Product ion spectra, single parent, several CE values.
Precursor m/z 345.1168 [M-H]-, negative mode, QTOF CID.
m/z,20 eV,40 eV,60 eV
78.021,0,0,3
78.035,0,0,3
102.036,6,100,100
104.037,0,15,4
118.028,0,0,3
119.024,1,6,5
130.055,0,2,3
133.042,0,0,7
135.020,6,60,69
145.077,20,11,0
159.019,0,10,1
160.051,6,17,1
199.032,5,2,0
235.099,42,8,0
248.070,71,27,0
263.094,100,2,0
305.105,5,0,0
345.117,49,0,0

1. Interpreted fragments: 263.094 C15H11N4O-; 235.099 C14H11N4-; 160.051 C8H6N3O-; 145.077 C9H9N2-; 135.020 C6H3N2O2-; 104.037 C6H4N2-
2. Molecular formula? C17H16F2N4O2
3. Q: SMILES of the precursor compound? N#Cc1cccc(CN(C)C(=O)Nc2cccnc2OCC(F)F)c1
